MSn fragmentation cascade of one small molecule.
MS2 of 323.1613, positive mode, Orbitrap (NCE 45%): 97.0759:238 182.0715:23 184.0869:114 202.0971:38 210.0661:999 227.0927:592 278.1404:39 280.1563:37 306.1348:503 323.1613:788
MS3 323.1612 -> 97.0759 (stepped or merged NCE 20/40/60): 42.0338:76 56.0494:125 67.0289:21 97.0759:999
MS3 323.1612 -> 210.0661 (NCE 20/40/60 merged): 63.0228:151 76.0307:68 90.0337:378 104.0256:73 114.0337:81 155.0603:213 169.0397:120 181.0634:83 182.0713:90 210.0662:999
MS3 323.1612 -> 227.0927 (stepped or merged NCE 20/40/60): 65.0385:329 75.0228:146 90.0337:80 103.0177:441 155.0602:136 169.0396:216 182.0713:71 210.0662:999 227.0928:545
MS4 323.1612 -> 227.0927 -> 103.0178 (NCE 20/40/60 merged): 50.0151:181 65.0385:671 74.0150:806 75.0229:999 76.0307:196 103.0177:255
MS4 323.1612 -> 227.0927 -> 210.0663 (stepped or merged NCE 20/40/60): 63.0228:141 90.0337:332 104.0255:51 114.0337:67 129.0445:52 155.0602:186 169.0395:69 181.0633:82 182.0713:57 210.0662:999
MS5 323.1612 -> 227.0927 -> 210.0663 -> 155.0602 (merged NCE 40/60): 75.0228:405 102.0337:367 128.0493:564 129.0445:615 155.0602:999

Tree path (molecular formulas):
C17H19N6O+ -(C12H10N4O)-> C5H9N2+
C17H19N6O+ -(C5H11N3)-> C12H8N3O+
C17H19N6O+ -(C5H8N2)-> C12H11N4O+ -(C5H8N4)-> C7H3O+
C17H19N6O+ -(C5H8N2)-> C12H11N4O+ -(H3N)-> C12H8N3O+ -(C2HNO)-> C10H7N2+
{"adduct": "[M+H]+", "formula": "C17H18N6O", "smiles": "Cc1cc(Nc2ccc(C(N)=O)cc2)nc(-n2nc(C)cc2C)n1"}
